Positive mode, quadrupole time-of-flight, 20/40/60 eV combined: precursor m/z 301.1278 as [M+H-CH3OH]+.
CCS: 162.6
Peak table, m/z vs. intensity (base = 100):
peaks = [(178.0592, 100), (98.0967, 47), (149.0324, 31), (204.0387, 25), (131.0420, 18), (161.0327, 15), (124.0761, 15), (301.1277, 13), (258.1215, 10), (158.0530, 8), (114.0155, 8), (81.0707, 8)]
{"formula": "C14H19F3N4O2", "smiles": "COC(C)(CNC(=O)NCc1nccc(C(F)(F)F)n1)C1CC1"}
